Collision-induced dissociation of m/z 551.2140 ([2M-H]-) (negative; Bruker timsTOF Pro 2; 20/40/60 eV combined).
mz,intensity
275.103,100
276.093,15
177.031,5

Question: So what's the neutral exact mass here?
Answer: 276.1110
Question: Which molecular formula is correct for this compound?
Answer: C14H16N2O4
Question: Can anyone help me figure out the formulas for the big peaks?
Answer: 275.103 C14H15N2O4-, 177.031 C8H5N2O3-
Question: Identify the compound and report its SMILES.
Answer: CC1(C)OCCC1NC(=O)c1ccc2oc(=O)[nH]c2c1
